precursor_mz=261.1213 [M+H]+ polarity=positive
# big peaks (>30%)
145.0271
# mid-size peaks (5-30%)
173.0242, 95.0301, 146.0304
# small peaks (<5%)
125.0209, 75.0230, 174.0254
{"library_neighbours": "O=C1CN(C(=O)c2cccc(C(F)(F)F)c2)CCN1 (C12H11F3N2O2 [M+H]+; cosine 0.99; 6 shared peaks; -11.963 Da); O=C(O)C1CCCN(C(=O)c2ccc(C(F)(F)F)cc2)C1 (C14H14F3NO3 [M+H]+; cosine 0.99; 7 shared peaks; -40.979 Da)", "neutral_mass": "260.1136", "formula": "C12H15F3N2O", "groups": "amide; primary amine; benzene ring; trifluoromethyl", "smiles": "CC(CN)CNC(=O)c1ccc(C(F)(F)F)cc1", "instrument": "Bruker timsTOF Pro 2", "collision_energy": "60 eV", "ccs": "162.0"}
